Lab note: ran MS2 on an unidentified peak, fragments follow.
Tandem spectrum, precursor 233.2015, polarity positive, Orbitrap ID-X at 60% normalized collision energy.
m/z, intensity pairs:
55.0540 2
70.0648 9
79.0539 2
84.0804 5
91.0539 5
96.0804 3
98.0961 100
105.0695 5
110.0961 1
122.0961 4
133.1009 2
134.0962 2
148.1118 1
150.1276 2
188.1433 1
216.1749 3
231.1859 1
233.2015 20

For [M+H]+ the neutral molecule weighs 233.2015 - 1.0073 = 232.1942.
Searched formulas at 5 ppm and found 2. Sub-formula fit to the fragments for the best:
C15H24N2 +1.2 ppm, 100%
C12H25FN2O -3.7 ppm, 81%
The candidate C15H24N2 wins on explained fragment intensity; error +1.2 ppm, RDBE 5.
Main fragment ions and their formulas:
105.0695 C8H9+, loss of C7H16N2
98.0961 C6H12N+, loss of C9H13N
91.0539 C7H7+, loss of C8H18N2
84.0804 C5H10N+, loss of C10H15N; tetrahydropyridinium (piperidine type)
70.0648 C4H8N+, loss of C11H17N
Observed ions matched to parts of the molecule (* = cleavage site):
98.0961 *CN1CCCCC1*
84.0804 *C1CCCCN1*
The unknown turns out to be Aloperine; its formula is C15H24N2 and its SMILES is C1=C2CCCNC2C2CC1C1CCCCN1C2.
Origin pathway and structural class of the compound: Alkaloids; Lysine alkaloids; Quinolizidine alkaloids
